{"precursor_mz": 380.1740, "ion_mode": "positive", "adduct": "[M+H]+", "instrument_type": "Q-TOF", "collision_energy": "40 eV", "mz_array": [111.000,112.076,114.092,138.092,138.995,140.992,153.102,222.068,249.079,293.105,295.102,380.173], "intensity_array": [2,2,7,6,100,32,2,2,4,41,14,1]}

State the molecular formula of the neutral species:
C19H26ClN3O3
Give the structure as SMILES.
O=C(NCCN1CCOCC1)C1CCN(C(=O)c2ccccc2Cl)CC1
